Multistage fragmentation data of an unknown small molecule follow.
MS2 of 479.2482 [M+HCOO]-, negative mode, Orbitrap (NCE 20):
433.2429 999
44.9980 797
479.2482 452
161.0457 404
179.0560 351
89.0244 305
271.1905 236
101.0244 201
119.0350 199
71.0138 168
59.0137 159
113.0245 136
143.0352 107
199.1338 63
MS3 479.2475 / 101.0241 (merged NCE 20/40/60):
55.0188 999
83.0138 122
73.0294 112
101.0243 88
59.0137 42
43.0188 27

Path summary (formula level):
C22H39O11-, minus C18H34O8 gives C4H5O3-
{"formula": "C21H38O9", "class": "Lipids and lipid-like molecules > Prenol lipids", "smiles": "CC(C)CCC1(O)C(=O)C(C)(C)C(OC2OC(CO)C(O)C(O)C2O)C(C)(C)C1O"}
